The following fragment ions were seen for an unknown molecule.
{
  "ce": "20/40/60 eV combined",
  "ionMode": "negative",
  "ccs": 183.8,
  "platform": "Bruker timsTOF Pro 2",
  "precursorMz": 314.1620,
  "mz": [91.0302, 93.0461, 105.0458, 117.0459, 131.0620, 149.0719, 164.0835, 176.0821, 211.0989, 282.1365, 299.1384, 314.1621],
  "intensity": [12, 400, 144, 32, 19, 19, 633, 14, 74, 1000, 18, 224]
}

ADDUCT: [M-H]-
PRECURSOR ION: C16H20N5O2-
FRAGMENTS: 282.1365 C15H16N5O-; 164.0835 C8H10N3O-; 93.0461 C5H5N2-
NEUTRAL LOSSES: CH4O (methanol) to 282.1365
FORMULA: C16H21N5O2
RDBE: 9
GROUPS: amide, methoxy, pyridine, pyrrolidine, imidazole
NAME: N-ethyl-6-[(4R)-2-(1H-imidazol-2-yl)-4-methoxypyrrolidin-1-yl]pyridine-3-carboxamide
SMILES: N(CC)C(=O)c1ccc(N2CC(OC)CC2c2ncc[nH]2)nc1
